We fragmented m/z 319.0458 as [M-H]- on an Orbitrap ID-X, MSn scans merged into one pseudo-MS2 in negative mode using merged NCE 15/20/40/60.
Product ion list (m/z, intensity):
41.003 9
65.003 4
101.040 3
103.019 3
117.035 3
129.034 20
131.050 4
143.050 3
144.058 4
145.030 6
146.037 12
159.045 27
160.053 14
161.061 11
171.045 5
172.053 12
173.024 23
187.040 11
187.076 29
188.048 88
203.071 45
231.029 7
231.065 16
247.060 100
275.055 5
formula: C15H12O8
class: Benzoic acids and derivatives
smiles: c1(-c2c(C)cc(C(=O)O)oc2=O)cc(OC)cc(O)c1C(=O)O
name: alternarian acid
reported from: Alternaria mali
